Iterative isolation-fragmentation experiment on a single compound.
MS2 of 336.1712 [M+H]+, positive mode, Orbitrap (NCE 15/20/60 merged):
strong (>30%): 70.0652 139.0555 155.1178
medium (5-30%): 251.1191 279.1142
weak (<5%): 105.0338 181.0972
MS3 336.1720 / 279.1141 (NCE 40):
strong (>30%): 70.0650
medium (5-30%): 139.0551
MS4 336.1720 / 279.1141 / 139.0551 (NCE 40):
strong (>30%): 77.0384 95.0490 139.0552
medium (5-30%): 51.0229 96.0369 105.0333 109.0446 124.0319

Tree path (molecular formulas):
C17H23FN3O3+, minus C3H7N gives C14H16FN2O3+, minus C6H8N2O2 gives C8H8FO+
Formula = C17H22FN3O3
Smiles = COc1ccc(CNC(=O)N2CCCC2C(=O)NC2CC2)cc1F
